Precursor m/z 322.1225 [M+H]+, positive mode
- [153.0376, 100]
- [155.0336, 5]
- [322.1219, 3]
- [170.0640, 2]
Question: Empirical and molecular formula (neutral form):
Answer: C15H19N3O3S
Question: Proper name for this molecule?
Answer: 4-ethyl-5-methyl-N-[4-(1,2,4-oxadiazol-3-yl)oxan-4-yl]thiophene-2-carboxamide
Question: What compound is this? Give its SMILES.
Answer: CCc1cc(C(=O)NC2(c3ncon3)CCOCC2)sc1C
Question: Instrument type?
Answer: Bruker timsTOF Pro 2
Question: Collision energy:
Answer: 20 eV
Question: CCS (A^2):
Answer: 172.9
